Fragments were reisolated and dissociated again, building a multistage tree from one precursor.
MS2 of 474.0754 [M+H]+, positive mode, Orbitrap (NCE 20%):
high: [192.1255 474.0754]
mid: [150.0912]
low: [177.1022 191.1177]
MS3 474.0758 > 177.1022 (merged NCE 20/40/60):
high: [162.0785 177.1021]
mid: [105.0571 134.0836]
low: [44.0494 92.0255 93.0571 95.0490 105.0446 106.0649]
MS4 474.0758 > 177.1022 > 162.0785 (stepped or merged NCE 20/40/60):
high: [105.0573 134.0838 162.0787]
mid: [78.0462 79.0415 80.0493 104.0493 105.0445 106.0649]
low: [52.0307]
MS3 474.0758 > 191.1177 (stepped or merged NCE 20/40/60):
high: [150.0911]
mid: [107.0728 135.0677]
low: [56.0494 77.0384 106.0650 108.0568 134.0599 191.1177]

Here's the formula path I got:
C19H19F3N3O4S2+ -(C9H6F3NO3S2)-> C10H13N2O+ -(CH3)-> C9H10N2O+
C19H19F3N3O4S2+ -(C8H4F3NO3S2)-> C11H15N2O+
formula: C19H18F3N3O4S2
smiles: COc1cccc(N2CCN(S(=O)(=O)c3cc(-c4cc(C(F)(F)F)on4)cs3)CC2)c1
name: 1-(3-METHOXYPHENYL)-4-({4-[5-(TRIFLUOROMETHYL)-1,2-OXAZOL-3-YL]THIOPHEN-2-YL}SULFONYL)PIPERAZINE
